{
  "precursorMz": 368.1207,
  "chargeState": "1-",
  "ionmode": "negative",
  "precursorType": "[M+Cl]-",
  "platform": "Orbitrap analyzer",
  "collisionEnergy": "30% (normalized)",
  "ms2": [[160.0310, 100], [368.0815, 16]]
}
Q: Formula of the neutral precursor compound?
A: C17H23N3O2S
Q: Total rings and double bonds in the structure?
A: 8
Q: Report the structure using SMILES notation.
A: NC(=O)NCC1CCCN(C(=O)C2CCSc3ccccc32)C1
